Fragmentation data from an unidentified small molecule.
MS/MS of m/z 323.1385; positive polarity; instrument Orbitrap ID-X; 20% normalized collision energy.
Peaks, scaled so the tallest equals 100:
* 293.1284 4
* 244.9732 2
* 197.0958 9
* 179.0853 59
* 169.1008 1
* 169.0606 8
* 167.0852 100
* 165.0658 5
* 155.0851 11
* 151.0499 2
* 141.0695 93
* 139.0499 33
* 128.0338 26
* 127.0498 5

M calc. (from [M+H]+): 323.1385 - 1.0073 = 322.1312 Da
Even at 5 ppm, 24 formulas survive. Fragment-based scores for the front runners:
C9H16F2N8O3 -0.4 ppm, 99%
C19H18N2O3 -1.6 ppm, 99%
C10H20FN6O3P -2.0 ppm, 99%
Parsimony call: C19H18N2O3 (-1.6 ppm, RDBE 12) beats C9H16F2N8O3, which covers the fragments equally but needs more heteroatom kinds.
Reading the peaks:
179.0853 C14H11+, loss of C5H8N2O3
167.0852 C13H11+, loss of C6H8N2O3
155.0851 C12H11+, loss of C7H8N2O3
141.0695 C11H9+, loss of C8H10N2O3
139.0499 C6H7N2O2+, loss of C13H12O
The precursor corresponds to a C19H18N2O3 species with structure Cc1nc(C(=O)N2CC(OCc3cccc4ccccc34)C2)co1.
